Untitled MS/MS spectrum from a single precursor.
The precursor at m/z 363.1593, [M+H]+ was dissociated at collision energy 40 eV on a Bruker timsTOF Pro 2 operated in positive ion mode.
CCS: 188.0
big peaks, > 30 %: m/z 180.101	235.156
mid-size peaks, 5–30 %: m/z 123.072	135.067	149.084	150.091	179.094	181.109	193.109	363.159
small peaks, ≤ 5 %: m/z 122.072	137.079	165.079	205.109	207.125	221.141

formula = C18H23ClN4O2
smiles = CCC(CNc1cc(N2CCOCC2)ncn1)Oc1ccccc1Cl
name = N-[2-(2-chlorophenoxy)butyl]-6-(morpholin-4-yl)pyrimidin-4-amine
